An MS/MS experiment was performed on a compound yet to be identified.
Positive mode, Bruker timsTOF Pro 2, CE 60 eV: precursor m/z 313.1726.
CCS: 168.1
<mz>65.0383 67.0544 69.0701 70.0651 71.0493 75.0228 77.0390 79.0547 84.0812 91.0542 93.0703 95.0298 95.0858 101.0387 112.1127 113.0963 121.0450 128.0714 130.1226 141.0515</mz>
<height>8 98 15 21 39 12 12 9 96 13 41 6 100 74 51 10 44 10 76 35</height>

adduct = [M+H]+
formula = C16H22F2N2O2
groups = alcohol; urea; benzene ring; piperidine; aryl fluoride
smiles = C(CO)C1CCCCN1C(=O)NCCc1ccc(F)cc1F
